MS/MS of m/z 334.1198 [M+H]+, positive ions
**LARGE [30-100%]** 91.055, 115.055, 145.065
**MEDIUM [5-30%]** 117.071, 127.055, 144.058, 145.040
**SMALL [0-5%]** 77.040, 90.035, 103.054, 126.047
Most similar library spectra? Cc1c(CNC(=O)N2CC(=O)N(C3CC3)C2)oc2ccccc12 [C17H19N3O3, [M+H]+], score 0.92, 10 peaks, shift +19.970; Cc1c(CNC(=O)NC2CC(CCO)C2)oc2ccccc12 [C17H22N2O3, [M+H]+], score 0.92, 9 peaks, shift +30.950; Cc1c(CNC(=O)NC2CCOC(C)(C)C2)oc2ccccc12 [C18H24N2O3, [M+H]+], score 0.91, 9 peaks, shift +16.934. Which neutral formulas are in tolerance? C19H15N3O3 (+3.5 ppm), C12H25Cl2NO5 (+4.6 ppm), C12H12FN9O2 (+8.2 ppm), C24H15NO (-8.5 ppm); 69 CHNOPSFCl formulas within 10 ppm. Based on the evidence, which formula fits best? C19H15N3O3. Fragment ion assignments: 145.065 C10H9O+, 115.055 C9H7+, 91.055 C7H7+. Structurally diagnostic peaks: 77.040 = phenyl. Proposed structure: C(NC(=O)c1nc2ccccc2c(=O)[nH]1)c1oc2ccccc2c1C. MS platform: Bruker timsTOF Pro 2. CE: 60 eV. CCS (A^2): 244.6.
